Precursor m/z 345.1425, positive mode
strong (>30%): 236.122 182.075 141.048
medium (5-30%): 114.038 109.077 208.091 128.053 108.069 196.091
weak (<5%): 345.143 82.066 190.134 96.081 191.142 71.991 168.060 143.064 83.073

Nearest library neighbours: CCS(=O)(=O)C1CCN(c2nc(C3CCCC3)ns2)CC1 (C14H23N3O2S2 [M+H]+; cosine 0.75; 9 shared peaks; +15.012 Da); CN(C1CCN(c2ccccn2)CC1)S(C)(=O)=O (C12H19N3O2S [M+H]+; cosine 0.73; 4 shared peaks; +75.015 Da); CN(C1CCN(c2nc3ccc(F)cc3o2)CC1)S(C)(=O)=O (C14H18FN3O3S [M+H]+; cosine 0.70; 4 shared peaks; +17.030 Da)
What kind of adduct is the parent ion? [M+H]+
Neutral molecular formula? C14H24N4O2S2
Which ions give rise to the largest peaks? 236.122 C12H18N3S+, 208.091 C10H14N3S+, 182.075 C8H12N3S+, 141.048 C6H9N2S+, 114.038 C5H8NS+
Compound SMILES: CN(C)S(=O)(=O)C1CCCN(c2nc(C3CCCC3)ns2)C1
Structure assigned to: 1-(3-cyclopentyl-1,2,4-thiadiazol-5-yl)-N,N-dimethylpiperidine-3-sulfonamide
Instrument: Bruker timsTOF Pro 2
Collision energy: 40 eV
Collision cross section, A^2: 175.5
